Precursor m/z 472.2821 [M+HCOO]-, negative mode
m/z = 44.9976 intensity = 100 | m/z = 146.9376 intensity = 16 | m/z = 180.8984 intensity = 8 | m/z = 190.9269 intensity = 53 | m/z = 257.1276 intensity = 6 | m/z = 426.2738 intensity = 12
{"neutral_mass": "427.2835", "formula": "C25H37N3O3", "rdbe": "9", "groups": "amide; benzene ring; piperidine", "smiles": "CC(C)C1CCC(C(=O)NC(Cc2ccccc2)C(=O)N2CCC(C(N)=O)CC2)CC1", "instrument": "Orbitrap ID-X", "collision_energy": "20% (normalized)"}
